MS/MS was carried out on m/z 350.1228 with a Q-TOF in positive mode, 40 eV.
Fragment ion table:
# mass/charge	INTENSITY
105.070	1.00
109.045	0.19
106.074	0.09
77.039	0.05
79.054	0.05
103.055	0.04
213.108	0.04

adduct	[M+H]+
formula	C18H20FNO3S
rdbe	9
name	N-[(2-fluorophenyl)methyl]-N-methyl-2-[(2-methylphenyl)methanesulfonyl]acetamide
smiles	c1cccc(F)c1CN(C)C(=O)CS(=O)(=O)Cc1ccccc1C
